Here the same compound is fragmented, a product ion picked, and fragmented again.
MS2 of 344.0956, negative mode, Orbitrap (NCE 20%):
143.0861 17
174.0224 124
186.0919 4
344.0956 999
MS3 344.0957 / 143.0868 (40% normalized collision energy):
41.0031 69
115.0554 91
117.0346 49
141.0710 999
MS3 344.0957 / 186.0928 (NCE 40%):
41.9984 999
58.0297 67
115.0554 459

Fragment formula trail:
C18H18NO4S-, minus C7H7NO4S gives C11H11-
C18H18NO4S-, minus C6H6O3S gives C12H12NO-
1. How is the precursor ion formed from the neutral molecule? [M-H]-
2. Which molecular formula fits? C18H19NO4S
3. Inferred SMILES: Cc1cc(S(=O)(=O)NC(=O)C2CC23CCc2ccccc23)c(C)o1
